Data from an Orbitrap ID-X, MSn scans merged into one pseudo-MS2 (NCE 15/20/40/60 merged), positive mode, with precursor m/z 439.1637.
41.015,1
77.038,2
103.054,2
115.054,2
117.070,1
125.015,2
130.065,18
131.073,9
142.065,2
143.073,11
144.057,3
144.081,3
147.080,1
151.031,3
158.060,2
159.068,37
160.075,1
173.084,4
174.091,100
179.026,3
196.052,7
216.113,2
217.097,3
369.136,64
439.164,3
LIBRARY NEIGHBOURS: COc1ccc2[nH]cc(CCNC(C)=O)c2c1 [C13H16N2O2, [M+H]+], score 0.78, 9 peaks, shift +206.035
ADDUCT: [M+H]+
CANDIDATE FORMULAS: C27H25ClF2O (+0.5 ppm), C22H23ClN6O2 (-1.5 ppm), C23H18N8O2 (+2.6 ppm), C19H31FO6S2 (+4.1 ppm), C20H36ClO2PS2 (-4.3 ppm); 117 CHNOPSFCl formulas within 5 ppm
FORMULA: C22H23ClN6O2
FRAGMENTS: 369.136 C21H22ClN2O2+, 174.091 C11H12NO+, 143.073 C10H9N+, 131.073 C9H9N+, 130.065 C9H8N+
CLASS: Indoles
SMILES: COc1ccc2[nH]cc(CCNC(=O)CC(Cn3cnnn3)c3ccc(Cl)cc3)c2c1
